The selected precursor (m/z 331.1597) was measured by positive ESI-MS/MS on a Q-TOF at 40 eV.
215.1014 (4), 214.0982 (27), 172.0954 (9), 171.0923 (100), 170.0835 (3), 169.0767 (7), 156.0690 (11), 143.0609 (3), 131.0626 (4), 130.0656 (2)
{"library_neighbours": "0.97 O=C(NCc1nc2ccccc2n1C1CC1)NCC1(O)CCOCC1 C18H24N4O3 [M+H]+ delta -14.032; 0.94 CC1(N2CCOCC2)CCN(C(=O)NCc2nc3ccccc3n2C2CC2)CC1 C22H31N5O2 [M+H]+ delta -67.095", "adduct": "[M+H]+", "formula": "C17H22N4OS", "groups": "urea; thioether; benzene ring; imidazole", "smiles": "CSC1(CNC(=O)NCc2nc3ccccc3n2C2CC2)CC1"}
